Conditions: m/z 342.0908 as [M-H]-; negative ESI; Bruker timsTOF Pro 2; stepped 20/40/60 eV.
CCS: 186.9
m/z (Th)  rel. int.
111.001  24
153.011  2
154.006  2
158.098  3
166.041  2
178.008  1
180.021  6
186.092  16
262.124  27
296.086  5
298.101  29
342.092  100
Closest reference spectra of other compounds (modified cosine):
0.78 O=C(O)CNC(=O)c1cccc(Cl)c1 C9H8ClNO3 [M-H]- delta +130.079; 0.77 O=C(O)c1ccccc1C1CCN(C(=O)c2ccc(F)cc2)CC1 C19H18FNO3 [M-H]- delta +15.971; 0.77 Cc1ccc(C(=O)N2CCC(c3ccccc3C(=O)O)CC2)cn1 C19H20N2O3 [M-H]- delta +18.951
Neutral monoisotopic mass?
343.0975
Which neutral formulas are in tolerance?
C19H18ClNO3 (+1.6 ppm), C12H20F3N3OS2 (-5.6 ppm), C16H17F3NO2P (+9.3 ppm), C14H14N7O2P (+10.0 ppm); 79 CHNOPSFCl formulas within 10 ppm
Which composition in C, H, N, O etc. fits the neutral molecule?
C19H18ClNO3
Note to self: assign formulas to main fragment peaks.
298.101 C18H17ClNO-; 296.086 C18H15ClNO-; 262.124 C18H16NO-; 186.092 C12H12NO-; 180.021 C9H7ClNO-; 111.001 C6H4Cl-
List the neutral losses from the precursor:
CO2 (carbon dioxide) to 298.101, CH2O2 (formic acid (or H2O + CO)) to 296.086
Molecular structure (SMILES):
O=C(O)c1ccccc1C1CCN(C(=O)c2ccc(Cl)cc2)CC1
So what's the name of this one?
2-[1-(4-chlorobenzoyl)piperidin-4-yl]benzoic acid
